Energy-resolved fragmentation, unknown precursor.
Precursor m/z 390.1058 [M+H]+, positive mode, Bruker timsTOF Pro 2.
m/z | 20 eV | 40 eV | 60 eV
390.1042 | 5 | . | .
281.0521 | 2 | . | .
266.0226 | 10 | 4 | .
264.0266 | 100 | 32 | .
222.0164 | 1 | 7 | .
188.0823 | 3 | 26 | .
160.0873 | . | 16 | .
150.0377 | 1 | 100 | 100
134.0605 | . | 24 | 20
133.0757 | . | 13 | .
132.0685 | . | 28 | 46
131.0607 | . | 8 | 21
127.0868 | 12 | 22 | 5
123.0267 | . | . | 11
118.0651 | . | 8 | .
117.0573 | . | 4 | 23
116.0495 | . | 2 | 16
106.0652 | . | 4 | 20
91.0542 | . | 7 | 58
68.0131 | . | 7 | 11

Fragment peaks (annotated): 264.0266 C11H10N3OS2+; 127.0868 C6H11N2O+; 106.0652 C7H8N+; 91.0542 C7H7+; 68.0131 C3H2NO+
Neutral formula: C17H19N5O2S2
Please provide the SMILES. Cc1ccccc1Nc1nnc(SCC(=O)Nc2cc(C(C)C)no2)s1
